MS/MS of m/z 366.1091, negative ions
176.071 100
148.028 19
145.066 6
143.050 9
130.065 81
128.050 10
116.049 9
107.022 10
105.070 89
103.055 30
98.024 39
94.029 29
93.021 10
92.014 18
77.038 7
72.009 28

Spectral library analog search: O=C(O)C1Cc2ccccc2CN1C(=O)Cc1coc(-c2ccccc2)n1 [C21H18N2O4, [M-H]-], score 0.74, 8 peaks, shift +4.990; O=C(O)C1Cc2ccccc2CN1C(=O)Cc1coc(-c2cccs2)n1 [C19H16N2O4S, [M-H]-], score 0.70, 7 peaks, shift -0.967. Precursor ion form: [M-H]-. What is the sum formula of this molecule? C19H17N3O5. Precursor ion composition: C19H16N3O5-. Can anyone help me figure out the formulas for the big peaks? 176.071 C10H10NO2-, 130.065 C9H8N-, 105.070 C8H9-, 103.055 C8H7-, 98.024 C4H4NO2-. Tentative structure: O=C(O)C1Cc2ccccc2CN1C(=O)CCc1nc(-c2ccco2)no1. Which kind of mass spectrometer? Bruker timsTOF Pro 2. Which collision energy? 60 eV. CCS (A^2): 195.0.
